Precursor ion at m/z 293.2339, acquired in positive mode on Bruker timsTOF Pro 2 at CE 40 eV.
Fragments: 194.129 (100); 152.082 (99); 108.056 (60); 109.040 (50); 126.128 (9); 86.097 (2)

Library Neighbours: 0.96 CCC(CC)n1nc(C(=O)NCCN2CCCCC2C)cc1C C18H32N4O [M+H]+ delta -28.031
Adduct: [M+H]+
Formula: C16H28N4O
Precursor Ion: C16H29N4O+
Smiles: CCCN(CCN1CCCCCC1)C(=O)c1n[nH]cc1C
